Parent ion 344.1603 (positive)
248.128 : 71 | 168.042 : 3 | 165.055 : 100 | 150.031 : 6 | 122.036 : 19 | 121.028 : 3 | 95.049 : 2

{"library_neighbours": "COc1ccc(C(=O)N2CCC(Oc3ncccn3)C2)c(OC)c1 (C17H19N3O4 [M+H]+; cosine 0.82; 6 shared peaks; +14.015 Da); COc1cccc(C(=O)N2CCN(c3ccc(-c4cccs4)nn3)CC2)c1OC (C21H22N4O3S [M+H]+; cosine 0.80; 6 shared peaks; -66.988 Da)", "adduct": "[M+H]+", "candidate_formulas": "C18H21N3O4 (-0.5 ppm), C11H21N9O2S (-2.5 ppm), C13H21F4N3O3 (+3.3 ppm); 25 CHNOPSFCl formulas within 5 ppm", "formula": "C18H21N3O4", "fragments": "248.128 C14H18NO3+; 165.055 C9H9O3+; 122.036 C7H6O2+", "smiles": "C1CCC(Oc2cccnn2)CN1C(=O)c1cccc(OC)c1OC", "instrument": "Orbitrap ID-X", "collision_energy": "NCE 15/20/60 merged"}
